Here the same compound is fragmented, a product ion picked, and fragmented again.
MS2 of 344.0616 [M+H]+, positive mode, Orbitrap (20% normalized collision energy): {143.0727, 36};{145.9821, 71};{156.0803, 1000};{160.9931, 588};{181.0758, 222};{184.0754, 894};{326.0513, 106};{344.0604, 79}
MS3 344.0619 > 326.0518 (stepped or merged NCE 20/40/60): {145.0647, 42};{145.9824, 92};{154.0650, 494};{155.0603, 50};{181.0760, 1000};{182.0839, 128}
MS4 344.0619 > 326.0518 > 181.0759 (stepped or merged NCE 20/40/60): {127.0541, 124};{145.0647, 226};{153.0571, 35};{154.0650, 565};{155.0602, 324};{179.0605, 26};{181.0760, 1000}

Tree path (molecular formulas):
C17H15ClN3OS+ -(H2O)-> C17H13ClN3S+ -(C5H4ClNS)-> C12H9N2+
Question: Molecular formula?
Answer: C17H14ClN3OS
Question: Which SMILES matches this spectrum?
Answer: O=C(CNc1cccc2ccccc12)NN=Cc1ccc(Cl)s1
